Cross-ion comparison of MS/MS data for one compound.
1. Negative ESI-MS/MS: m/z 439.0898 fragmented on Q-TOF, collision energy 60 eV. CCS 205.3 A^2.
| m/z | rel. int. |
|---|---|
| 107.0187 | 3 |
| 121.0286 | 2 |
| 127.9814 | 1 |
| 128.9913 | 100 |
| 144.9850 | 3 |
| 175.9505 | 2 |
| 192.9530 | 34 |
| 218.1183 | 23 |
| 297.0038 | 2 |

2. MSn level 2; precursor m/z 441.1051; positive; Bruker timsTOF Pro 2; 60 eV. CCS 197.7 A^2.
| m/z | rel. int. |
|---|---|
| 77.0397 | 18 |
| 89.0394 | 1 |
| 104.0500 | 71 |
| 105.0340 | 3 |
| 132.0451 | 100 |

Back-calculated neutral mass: 440.0971 from 439.0898 as [M-H]-, 440.0978 from 441.1051 as [M+H]+.
- Which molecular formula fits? C20H22ClFN2O4S
- Which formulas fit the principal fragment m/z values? from the [M-H]- precursor, 218.1183 C13H16NO2-, 192.9530 C6H3ClFO2S-, 128.9913 C6H3ClF-
- Proposed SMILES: CC1CN(C(=O)c2ccc(CNS(=O)(=O)c3ccc(F)c(Cl)c3)cc2)CC(C)O1
